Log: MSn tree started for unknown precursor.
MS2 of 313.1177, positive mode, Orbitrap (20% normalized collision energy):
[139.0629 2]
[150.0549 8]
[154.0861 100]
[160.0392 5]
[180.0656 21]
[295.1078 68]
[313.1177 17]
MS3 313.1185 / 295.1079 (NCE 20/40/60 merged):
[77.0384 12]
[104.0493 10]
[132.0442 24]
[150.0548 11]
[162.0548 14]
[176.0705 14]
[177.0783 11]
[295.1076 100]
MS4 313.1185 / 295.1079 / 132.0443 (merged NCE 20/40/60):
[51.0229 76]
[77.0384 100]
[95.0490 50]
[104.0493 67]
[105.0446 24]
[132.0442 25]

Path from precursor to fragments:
C17H17N2O4+, minus H2O gives C17H15N2O3+, minus C9H9NO2 gives C8H6NO+
Name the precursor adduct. [M+H]+. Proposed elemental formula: C17H16N2O4. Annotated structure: c1(CC(=O)Nc2cc(OC)ccc2OC)noc2ccccc12.
